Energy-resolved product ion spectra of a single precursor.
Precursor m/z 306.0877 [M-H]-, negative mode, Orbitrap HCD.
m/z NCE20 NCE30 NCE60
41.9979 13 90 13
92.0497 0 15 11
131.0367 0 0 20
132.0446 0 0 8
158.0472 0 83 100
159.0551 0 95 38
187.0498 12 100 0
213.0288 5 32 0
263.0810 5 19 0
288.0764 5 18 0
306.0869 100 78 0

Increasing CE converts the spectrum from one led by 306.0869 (C17H12N3O3-) to one led by 158.0472 (C9H6N2O-).
1. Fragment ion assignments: 288.0764 C17H10N3O2-, 263.0810 C16H11N2O2-, 213.0288 C11H5N2O3-, 187.0498 C10H7N2O2-, 159.0551 C9H7N2O-, 158.0472 C9H6N2O-, 92.0497 C6H6N-, 41.9979 CNO-
2. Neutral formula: C17H13N3O3
3. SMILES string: Nc1nc2cc3c(cc2cc1C(=O)Nc1ccccc1)OCO3
